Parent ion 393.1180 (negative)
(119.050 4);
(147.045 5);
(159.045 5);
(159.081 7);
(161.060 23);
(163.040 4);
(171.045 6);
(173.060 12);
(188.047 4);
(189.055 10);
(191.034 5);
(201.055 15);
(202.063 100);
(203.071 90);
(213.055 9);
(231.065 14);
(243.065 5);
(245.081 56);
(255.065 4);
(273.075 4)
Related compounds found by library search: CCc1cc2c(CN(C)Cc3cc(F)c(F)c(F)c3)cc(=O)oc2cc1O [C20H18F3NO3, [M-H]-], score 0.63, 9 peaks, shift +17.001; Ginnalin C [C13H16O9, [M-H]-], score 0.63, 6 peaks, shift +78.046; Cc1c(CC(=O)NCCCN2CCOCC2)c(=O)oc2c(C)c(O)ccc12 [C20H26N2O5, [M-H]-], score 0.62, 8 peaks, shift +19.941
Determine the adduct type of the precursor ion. [M-H]-
Which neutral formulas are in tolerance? C22H20FN2O2P (+1.6 ppm), C20H21ClF2N2O2 (-1.7 ppm), C17H24F2O6S (-2.3 ppm), C19H22O9 (-2.8 ppm), C15H24ClF5N2S (-4.1 ppm); 83 CHNOPSFCl formulas within 5 ppm
What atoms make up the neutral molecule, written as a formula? C19H22O9
If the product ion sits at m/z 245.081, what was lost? C5H8O5
Determine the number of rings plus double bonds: 9
NP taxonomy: Polyketides > Chromanes
Structure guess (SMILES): CC(=O)Cc1cc(=O)c2c(C)cc(O)c(C3OC(CO)C(O)C(O)C3O)c2o1
Compound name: Aloeresin B
Reported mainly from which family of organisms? Asphodelaceae
Which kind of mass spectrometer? Orbitrap ID-X
Which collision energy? 60% (normalized)
